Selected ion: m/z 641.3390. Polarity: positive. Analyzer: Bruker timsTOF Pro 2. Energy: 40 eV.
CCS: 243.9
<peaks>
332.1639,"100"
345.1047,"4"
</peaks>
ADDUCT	[2M+Na]+
FORMULA	C17H24FNO3
